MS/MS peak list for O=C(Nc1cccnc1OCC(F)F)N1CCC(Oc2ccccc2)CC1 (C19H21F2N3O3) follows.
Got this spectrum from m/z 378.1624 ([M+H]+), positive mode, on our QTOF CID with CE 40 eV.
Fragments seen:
mz=204.1028 relInt=16.4 | mz=201.0480 relInt=34.5 | mz=181.0413 relInt=3.9 | mz=178.1233 relInt=9.5 | mz=176.0719 relInt=33.2 | mz=161.0972 relInt=5.4 | mz=147.0805 relInt=4.2 | mz=146.0732 relInt=2.6 | mz=137.0354 relInt=6.4 | mz=136.0272 relInt=6.1 | mz=133.0658 relInt=26.0 | mz=110.0607 relInt=32.7 | mz=107.0497 relInt=28.6 | mz=105.0704 relInt=6.6 | mz=95.0505 relInt=3.1 | mz=92.0500 relInt=2.3 | mz=84.0816 relInt=100.0 | mz=82.0657 relInt=6.0 | mz=82.0295 relInt=2.7 | mz=77.0395 relInt=9.6
CCS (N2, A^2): 189.6
